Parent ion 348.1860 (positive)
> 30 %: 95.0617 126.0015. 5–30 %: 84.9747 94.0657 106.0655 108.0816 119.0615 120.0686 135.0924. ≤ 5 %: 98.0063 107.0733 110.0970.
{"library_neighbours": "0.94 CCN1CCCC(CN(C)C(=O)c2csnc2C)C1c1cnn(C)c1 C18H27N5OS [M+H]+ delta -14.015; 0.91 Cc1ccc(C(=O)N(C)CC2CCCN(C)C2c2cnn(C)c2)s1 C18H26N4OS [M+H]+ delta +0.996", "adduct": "[M+H]+", "neutral_mass": "347.1780", "candidate_formulas": "C17H25N5OS (+2.1 ppm), C11H27F2N5O3S (-4.4 ppm), C18H26N3O2P (+7.1 ppm), C9H24ClF2N9O (+7.7 ppm), C13H27F2NO7 (+9.1 ppm); 35 CHNOPSFCl formulas within 10 ppm", "formula": "C17H25N5OS", "fragments": "135.0924 C8H11N2+; 126.0015 C5H4NOS+; 108.0816 C7H10N+; 95.0617 C5H7N2+; 94.0657 C6H8N+", "smiles": "Cc1nscc1C(=O)N(C)CC1CCCN(C)C1c1cnn(C)c1", "instrument": "Bruker timsTOF Pro 2", "collision_energy": "60 eV", "ccs": "184.9"}
